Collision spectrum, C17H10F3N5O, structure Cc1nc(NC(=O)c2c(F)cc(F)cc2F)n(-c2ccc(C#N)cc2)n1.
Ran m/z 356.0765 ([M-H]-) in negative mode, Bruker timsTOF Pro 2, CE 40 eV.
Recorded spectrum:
295.044:100 131.012:23 111.005:17 138.016:13 309.060:6 142.041:5 118.010:5 282.049:3 289.052:3 206.017:2
CCS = 177.8
